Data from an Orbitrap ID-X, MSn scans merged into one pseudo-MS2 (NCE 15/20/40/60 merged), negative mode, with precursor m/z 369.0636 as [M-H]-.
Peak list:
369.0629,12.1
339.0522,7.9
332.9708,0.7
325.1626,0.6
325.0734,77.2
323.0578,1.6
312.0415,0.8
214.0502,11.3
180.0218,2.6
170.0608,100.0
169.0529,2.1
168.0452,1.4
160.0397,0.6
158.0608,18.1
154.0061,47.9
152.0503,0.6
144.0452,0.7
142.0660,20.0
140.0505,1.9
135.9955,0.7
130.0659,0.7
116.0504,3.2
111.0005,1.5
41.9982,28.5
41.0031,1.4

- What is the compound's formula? C19H15ClN2O4
- Major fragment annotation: 325.0734 C18H14ClN2O2-; 214.0502 C12H8NO3-; 170.0608 C11H8NO-; 158.0608 C10H8NO-; 154.0061 C7H5ClNO-; 142.0660 C10H8N-; 116.0504 C8H6N-; 41.9982 CNO-
- What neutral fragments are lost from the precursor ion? CO2 (carbon dioxide) to 325.0734
- What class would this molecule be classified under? Benzenoids > Benzene and substituted derivatives > Benzoic acids and derivatives
- Substructures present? carboxylic acid, amide, benzene ring, pyridine, aryl chloride
- Compound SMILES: C(=O)(O)C(Cc1cc(=O)[nH]c2ccccc12)NC(=O)c1ccc(Cl)cc1
- Name: rebamipide
